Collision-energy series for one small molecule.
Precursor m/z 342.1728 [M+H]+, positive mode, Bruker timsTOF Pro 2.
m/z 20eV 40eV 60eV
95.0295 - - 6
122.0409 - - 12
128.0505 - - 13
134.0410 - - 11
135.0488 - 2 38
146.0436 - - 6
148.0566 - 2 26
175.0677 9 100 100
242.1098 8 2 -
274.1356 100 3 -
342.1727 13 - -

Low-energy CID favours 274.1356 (C15H17FN3O+), whereas high-energy CID favours 175.0677 (C10H8FN2+).
1. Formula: C18H20FN5O
2. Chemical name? 1-(2-fluorophenyl)-3-{[(4R)-2-(1H-imidazol-2-yl)-4-methoxypyrrolidin-1-yl]methyl}-1H-pyrazole
3. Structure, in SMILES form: COC1CC(c2ncc[nH]2)N(Cc2ccn(-c3ccccc3F)n2)C1
